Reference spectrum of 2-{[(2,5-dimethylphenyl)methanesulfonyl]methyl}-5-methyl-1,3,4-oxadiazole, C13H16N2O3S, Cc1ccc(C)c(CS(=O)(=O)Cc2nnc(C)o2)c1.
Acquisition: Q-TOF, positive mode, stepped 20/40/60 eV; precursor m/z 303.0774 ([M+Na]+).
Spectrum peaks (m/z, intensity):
BEGIN PEAKS
77.0387 | 61 C6H5+
91.0546 | 215 C7H7+
93.0711 | 21 C7H9+
103.0543 | 26 C8H7+
104.0615 | 21 C8H8+
115.0563 | 44
117.0710 | 41 C9H9+
119.0858 | 999 C9H11+
120.0299 | 117 C4H5N2NaO+
121.0374 | 32 C4H6N2NaO+
199.0985 | 21
303.0786 | 168 C13H16N2NaO3S+
END PEAKS
CCS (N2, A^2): 169.5
